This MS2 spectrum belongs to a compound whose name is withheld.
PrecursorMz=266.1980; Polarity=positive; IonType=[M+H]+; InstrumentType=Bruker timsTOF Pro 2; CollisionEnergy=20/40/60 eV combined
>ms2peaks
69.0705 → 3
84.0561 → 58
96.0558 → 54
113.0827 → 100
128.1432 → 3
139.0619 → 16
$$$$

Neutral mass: 265.1903
Annotated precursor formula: C13H24N5O+
Annotated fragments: 139.0619 C5H7N4O+, 113.0827 C4H9N4+, 96.0558 C4H6N3+, 84.0561 C3H6N3+
Annotate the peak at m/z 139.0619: C5H7N4O+
Lost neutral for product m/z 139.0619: C8H17N
Elemental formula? C13H23N5O
Total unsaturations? 5
Which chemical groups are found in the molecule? urea
Identify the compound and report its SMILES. CC1CC(C)CC(NC(=O)NCc2ncnn2C)C1
